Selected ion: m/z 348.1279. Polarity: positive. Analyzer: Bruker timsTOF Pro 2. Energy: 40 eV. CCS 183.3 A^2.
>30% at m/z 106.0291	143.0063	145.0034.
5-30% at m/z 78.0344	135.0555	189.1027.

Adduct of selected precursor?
[M+H]+
Proposed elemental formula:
C18H19ClFN3O
Inferred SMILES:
O=C(c1ccncc1)N1CCC(NCc2ccc(Cl)c(F)c2)CC1
